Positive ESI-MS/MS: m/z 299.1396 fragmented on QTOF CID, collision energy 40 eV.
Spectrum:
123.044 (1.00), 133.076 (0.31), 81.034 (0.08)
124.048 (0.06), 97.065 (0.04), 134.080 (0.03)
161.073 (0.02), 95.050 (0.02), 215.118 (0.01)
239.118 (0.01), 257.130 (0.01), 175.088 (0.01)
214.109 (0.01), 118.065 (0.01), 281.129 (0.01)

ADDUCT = [M+H]+
NEUTRAL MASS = 298.1317
PRECURSOR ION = C17H19N2O3+
FRAGMENTS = 133.076 C8H9N2+; 123.044 C7H7O2+; 97.065 C6H9O+; 81.034 C5H5O+
FORMULA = C17H18N2O3
RDBE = 10
GROUPS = amide, benzene ring, furan
SMILES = O=C(C)N1CCc2cc(NC(=O)c3cc(C)oc3C)ccc21
